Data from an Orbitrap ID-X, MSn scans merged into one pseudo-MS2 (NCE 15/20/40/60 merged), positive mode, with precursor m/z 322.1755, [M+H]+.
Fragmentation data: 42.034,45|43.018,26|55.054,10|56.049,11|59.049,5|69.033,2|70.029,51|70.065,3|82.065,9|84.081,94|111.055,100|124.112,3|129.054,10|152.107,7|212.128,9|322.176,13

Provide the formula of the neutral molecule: C16H23N3O4. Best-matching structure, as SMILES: CC(=O)OC(C)(C)C(=O)N1CCC(Oc2ccnc(C)n2)CC1.
